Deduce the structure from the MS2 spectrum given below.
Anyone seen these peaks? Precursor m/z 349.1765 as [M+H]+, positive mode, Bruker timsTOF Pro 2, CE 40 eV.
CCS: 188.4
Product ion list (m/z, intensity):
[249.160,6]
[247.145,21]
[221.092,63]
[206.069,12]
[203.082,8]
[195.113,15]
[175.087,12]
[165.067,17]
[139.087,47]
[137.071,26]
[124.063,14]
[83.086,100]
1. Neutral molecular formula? C18H24N2O5
2. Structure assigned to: 2-[(3-cyclohexaneamido-4-methoxyphenyl)carbamoyl]-2-methylacetic acid
3. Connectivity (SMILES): COc1ccc(NC(=O)C(C)C(=O)O)cc1NC(=O)C1CCCCC1
